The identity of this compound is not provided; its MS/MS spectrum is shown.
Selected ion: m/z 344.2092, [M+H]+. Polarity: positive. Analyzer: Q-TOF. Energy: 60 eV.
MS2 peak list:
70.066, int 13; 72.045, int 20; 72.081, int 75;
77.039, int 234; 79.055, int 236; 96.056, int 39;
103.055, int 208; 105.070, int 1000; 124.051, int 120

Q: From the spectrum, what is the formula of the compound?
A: C18H25N5O2
Q: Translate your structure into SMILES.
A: CN(C)CCN(CCc1ccccc1)C(=O)C(=O)Nc1ccn(C)n1
